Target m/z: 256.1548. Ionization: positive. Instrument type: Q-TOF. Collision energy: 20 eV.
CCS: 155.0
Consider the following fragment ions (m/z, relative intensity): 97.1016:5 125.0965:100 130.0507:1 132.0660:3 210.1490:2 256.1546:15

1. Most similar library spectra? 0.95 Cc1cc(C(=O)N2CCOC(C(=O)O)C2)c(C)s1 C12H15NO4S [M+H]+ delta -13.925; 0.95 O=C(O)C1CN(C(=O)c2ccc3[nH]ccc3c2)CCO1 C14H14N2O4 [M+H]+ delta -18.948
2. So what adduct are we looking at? [M+H]+
3. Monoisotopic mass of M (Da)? 255.1471
4. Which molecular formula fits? C13H21NO4
5. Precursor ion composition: C13H22NO4+
6. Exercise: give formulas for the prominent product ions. 125.0965 C8H13O+; 97.1016 C7H13+
7. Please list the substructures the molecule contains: carboxylic acid, amide, morpholine
8. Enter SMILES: CC1(C)C(C(=O)N2CCOC(C(=O)O)C2)C1(C)C
